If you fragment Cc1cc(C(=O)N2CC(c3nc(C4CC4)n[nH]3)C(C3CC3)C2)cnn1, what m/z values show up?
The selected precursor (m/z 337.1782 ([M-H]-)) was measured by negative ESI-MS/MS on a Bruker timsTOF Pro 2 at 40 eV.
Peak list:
mz,intensity
188.1195,100
121.0637,15
93.0457,15
186.1055,10
215.1317,8
200.1190,6
337.1778,6
148.0876,6
134.0616,5
172.0873,5
148.0495,4
